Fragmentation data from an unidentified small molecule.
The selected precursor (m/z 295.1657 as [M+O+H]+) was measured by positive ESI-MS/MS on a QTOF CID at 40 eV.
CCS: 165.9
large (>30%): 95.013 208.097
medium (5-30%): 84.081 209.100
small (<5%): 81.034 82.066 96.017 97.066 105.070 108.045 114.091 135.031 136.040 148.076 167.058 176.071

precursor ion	C15H23N2O4+
formula	C15H22N2O3
rdbe	6
groups	amide, methoxy, tertiary amine, pyrrolidine, furan
smiles	COC1CC(CN2CCCC2)N(C(=O)c2ccco2)C1
name	(2S,4S)-1-(furan-2-carbonyl)-4-methoxy-2-[(pyrrolidin-1-yl)methyl]pyrrolidine
